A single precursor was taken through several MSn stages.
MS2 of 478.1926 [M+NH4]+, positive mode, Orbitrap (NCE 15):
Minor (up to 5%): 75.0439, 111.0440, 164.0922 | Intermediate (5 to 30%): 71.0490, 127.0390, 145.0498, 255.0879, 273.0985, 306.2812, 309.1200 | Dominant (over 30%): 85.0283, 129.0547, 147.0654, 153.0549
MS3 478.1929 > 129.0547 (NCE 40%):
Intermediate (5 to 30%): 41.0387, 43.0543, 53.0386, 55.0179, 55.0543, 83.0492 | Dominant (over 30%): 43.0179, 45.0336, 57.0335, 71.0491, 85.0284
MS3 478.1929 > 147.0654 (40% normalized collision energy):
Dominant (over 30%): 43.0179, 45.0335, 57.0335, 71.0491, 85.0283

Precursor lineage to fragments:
C20H32NO12+ -(C14H23NO9)-> C6H9O3+
C20H32NO12+ -(C14H21NO8)-> C6H11O4+
Formula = C20H28O12
Class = Organic oxygen compounds > Organooxygen compounds > Carbohydrates and carbohydrate conjugates
Smiles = OC1C(CO)OC(Oc2ccccc2C(=O)OC)C(OC2OC(C)C(O)C(O)C2O)C1O
